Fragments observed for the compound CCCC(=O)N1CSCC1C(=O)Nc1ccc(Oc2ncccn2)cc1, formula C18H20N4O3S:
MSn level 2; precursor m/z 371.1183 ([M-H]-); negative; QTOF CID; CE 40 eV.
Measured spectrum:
84.9749 5 C3HOS-
159.0585 2 C6H11N2OS-
186.0660 51 C10H8N3O-
255.0887 100 C13H11N4O2-
272.0499 5 C13H10N3O2S-
Ion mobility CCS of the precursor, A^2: 195.8
